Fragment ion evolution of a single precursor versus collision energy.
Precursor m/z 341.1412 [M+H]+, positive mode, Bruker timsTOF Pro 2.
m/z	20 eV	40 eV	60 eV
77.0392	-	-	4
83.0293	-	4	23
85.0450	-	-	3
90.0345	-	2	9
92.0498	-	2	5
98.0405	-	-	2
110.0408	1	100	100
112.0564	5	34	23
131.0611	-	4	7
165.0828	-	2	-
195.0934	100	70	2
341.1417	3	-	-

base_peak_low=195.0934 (C10H12FN2O+); base_peak_high=110.0408 (C6H5FN+)
Fragment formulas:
195.0934 C10H12FN2O+, 112.0564 C6H7FN+, 110.0408 C6H5FN+
Neutral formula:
C18H17FN4O2
Output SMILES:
Fc1cncc(CN2CCOCC2c2nc(-c3ccccc3)no2)c1
